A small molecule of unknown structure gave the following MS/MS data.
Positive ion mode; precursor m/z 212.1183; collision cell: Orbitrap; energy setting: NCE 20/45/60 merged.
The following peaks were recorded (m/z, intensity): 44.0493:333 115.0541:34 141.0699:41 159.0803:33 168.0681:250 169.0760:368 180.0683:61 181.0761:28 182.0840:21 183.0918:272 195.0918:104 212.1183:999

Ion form [M+H]+; neutral M computed as 212.1183 - 1.0073 = 211.1110.
Within 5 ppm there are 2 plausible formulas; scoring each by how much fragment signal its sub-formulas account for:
C13H13N3 +0.4 ppm, 98%
C5H17N5O2S +3.4 ppm, 22%
Top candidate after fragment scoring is C13H13N3 at +0.4 ppm with RDBE 9.
Fragments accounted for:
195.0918 C13H11N2+, loss of ammonia (H3N)
183.0918 C12H11N2+, loss of CH3N
180.0683 C12H8N2+, loss of CH6N
169.0760 C11H9N2+, loss of C2H5N
168.0681 C11H8N2+, loss of C2H6N
44.0493 C2H6N+, loss of C11H8N2
Substructures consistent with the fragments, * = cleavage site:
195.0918 *CC1CC(C*)c2cc3nccnc3cc21
169.0760 *C1CC(*)c2cc3nccnc3cc21
168.0681 *C1CC(*)c2cc3nccnc3cc21
The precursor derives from Varenicline (C13H13N3), SMILES c1cnc2cc3c(cc2n1)C1CNCC3C1.
Assign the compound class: Benzazepines
